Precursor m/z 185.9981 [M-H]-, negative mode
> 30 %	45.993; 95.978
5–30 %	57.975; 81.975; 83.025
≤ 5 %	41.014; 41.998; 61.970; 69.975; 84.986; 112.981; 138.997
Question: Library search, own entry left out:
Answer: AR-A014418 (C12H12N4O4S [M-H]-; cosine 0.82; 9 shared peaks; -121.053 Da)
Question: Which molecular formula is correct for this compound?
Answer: C5H5N3O3S
Question: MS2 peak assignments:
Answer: 95.978 C3N2S-; 81.975 C3NS-; 45.993 NO2-
Question: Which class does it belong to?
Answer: Organic nitrogen compounds > Organonitrogen compounds > N-arylamides
Question: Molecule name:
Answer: Nithiamide
Question: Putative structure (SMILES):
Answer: CC(=O)Nc1ncc([N+](=O)[O-])s1
Question: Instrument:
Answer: Orbitrap ID-X
Question: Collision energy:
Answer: NCE 60%
